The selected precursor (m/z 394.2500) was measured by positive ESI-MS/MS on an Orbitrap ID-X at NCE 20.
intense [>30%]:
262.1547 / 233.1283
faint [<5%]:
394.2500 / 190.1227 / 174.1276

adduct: [M+H]+
formula: C24H31N3O2
fragments: 262.1547 C14H20N3O2+; 233.1283 C13H17N2O2+; 174.1276 C12H16N+
smiles: c1cc(C(=O)N(CC)CC)ccc1CNC(=O)N1CC(C)(C)C1c1ccccc1
